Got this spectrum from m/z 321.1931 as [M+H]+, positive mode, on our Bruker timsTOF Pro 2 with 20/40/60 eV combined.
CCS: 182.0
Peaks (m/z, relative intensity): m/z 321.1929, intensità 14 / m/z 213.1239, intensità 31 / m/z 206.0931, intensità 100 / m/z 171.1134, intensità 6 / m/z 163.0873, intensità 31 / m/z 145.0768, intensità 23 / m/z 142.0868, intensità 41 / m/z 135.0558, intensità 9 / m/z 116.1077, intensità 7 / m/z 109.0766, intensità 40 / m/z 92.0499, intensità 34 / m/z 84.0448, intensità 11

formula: C16H24N4O3
smiles: Cc1ccc(NC(=O)CCNC(=O)N2CC(C)OC(C)C2)nc1
